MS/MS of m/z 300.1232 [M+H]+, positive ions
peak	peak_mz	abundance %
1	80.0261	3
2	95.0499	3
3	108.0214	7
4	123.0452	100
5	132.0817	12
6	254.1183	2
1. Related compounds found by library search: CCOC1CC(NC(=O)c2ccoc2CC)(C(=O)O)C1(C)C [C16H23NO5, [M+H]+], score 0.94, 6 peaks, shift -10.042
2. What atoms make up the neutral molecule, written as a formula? C17H17NO4
3. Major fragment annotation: 132.0817 C9H10N+, 123.0452 C7H7O2+, 108.0214 C6H4O2+
4. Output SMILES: CCc1occc1C(=O)N1CCc2ccccc2C1C(=O)O
5. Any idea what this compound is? 2-(2-ethylfuran-3-carbonyl)-1,2,3,4-tetrahydroisoquinoline-1-carboxylic acid
6. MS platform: Bruker timsTOF Pro 2
7. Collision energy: 20/40/60 eV combined
8. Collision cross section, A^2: 165.6
